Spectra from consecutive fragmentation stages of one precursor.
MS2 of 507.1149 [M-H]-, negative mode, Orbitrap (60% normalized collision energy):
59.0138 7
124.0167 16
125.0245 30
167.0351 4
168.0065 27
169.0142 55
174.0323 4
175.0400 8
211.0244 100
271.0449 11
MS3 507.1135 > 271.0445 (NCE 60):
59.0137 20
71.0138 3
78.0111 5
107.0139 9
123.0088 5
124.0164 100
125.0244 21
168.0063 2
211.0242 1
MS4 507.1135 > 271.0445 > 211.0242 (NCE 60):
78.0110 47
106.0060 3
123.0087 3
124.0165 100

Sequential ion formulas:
C23H23O13- -(C12H12O5)-> C11H11O8- -(C2H4O2)-> C9H7O6-
- What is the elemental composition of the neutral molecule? C23H24O13
- Which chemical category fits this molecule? Benzenoids > Benzene and substituted derivatives > Benzoic acids and derivatives
- What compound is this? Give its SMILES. O=C(OCC1OC(OC2CCC(=O)c3c(O)ccc(O)c32)C(O)C(O)C1O)c1cc(O)c(O)c(O)c1
